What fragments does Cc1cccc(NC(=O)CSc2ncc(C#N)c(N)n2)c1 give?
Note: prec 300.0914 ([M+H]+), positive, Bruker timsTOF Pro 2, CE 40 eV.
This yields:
(71.9900,9) [C2H2NS+]
(79.0285,9) [C4H3N2+]
(106.0403,58) [C5H4N3+]
(135.0453,3)
(151.0868,45)
(165.0238,100) [C6H5N4S+]
(166.0212,3)
(167.0216,4)
(193.0193,3) [C7H5N4OS+]
